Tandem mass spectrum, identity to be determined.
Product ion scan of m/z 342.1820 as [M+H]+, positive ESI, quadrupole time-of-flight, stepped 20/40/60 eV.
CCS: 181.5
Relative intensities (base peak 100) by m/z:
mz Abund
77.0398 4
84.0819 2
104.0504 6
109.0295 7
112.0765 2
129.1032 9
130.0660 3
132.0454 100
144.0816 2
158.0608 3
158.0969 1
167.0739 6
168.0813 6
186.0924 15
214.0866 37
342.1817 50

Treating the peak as [M+H]+ leaves a neutral of 342.1820 - 1.0073 = 341.1747 Da.
For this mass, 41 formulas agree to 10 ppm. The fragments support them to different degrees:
C19H23N3O3 +2.3 ppm, 98%
C14H24ClN7O +4.8 ppm, 83%
C13H24N7O2P +5.3 ppm, 97%
C12H20FN9O2 +6.8 ppm, 97%
C14H21F2N7O -8.3 ppm, 96%
C19H23N3O3 (+2.3 ppm, RDBE 10) gives the best fit to the product ions.
The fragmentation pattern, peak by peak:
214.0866 C13H12NO2+, loss of C6H12N2O
186.0924 C12H12NO+, loss of C7H12N2O2
168.0813 C12H10N+, loss of C7H14N2O3
167.0739 C12H9N+, loss of C7H15N2O3
132.0454 C8H6NO+, loss of C11H18N2O2
129.1032 C6H13N2O+, loss of C13H11NO2
109.0295 C6H5O2+, loss of C13H19N3O
104.0504 C7H6N+, loss of C12H18N2O3
77.0398 C6H5+, loss of C13H19N3O3; phenyl
Fragmentation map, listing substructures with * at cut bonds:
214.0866 *Cc1ccccc1NC(=O)c1occc1C
132.0454 *Cc1ccccc1NC(*)=O
129.1032 *N1CCCC(C(N)=O)C1
109.0295 *C(=O)c1occc1C
The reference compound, Cc1ccoc1C(=O)Nc1ccccc1CN1CCCC(C(N)=O)C1, has the formula C19H23N3O3.
